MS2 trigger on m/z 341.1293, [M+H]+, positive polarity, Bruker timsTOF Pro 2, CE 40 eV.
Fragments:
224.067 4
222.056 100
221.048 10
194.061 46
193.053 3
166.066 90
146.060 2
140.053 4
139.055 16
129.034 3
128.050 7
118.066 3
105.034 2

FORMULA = C22H16N2O2
GROUPS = amide; benzene ring
SMILES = C1CN(C(=O)c2ccc3noc(-c4ccccc4)c3c2)c2ccccc21
NAME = 5-(2,3-dihydro-1H-indole-1-carbonyl)-3-phenyl-2,1-benzoxazole
